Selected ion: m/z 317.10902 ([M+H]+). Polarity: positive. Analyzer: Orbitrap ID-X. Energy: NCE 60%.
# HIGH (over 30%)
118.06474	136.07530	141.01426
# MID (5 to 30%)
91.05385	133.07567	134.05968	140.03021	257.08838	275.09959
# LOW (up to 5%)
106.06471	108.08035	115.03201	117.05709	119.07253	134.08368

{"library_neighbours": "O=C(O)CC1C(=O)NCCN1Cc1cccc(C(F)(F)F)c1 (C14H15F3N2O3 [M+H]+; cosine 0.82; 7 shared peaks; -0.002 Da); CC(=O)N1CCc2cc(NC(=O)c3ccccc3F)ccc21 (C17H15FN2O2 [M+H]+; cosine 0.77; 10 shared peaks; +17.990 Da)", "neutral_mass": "316.1023", "formula": "C17H14F2N2O2", "diagnostic_ions": "91.05385 = benzyl/tropylium", "smiles": "CC(=O)N1CCc2ccc(NC(=O)c3c(F)cccc3F)cc21"}
